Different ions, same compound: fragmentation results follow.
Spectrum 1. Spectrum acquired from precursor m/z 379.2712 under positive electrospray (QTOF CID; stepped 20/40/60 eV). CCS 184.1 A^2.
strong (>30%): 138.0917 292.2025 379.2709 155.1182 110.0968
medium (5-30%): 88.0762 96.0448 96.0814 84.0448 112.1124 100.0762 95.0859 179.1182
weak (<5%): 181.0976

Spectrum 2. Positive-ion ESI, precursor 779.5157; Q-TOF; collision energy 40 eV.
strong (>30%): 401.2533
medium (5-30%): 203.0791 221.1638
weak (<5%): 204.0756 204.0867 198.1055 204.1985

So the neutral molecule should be 378.2639 from 379.2712 as [M+H]+; 378.2632 from 779.5157 as [2M+Na]+.
- Chemical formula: C20H34N4O3
- What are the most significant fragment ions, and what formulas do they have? from the [M+H]+ precursor, 292.2025 C16H26N3O2+, 155.1182 C8H15N2O+, 138.0917 C8H12NO+, 110.0968 C7H12N+, 88.0762 C4H10NO+
- Write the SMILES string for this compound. CCC1(N2CCOCC2)CCN(C(=O)NC2CC(=O)N(C3CC3C)C2)CC1
